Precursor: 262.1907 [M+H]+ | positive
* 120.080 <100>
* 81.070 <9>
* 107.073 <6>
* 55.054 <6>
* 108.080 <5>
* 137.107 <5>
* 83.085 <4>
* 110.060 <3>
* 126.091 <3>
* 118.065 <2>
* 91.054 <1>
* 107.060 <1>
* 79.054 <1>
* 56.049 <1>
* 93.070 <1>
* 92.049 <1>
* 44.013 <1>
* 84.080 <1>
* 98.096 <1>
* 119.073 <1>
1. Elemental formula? C15H23N3O
2. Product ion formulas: 120.080 C8H10N+, 108.080 C7H10N+, 107.073 C7H9N+, 81.070 C6H9+, 55.054 C4H7+
3. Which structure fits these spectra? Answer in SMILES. Cc1ccncc1CCNC(=O)C1CCC(N)CC1
4. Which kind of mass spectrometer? Orbitrap ID-X
5. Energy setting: NCE 60
